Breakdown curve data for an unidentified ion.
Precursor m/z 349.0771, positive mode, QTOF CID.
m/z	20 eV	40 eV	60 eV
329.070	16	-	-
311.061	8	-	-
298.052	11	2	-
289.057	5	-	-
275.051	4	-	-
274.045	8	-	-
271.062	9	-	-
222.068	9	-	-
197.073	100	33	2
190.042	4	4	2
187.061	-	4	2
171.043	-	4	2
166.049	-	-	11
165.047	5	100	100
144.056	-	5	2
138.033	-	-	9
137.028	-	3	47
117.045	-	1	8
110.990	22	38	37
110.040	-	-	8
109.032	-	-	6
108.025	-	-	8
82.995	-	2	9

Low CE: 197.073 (C9H10FN2O2+) most intense. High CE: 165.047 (C8H6FN2O+) most intense.
ADDUCT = [M+H]+
FRAGMENTS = 329.070 C15H13N4O3S+, 298.052 C14H10N4O2S+, 197.073 C9H10FN2O2+, 165.047 C8H6FN2O+
FORMULA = C15H13FN4O3S
SMILES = COC(=O)Nc1cc(NCc2noc(-c3ccsc3)n2)ccc1F
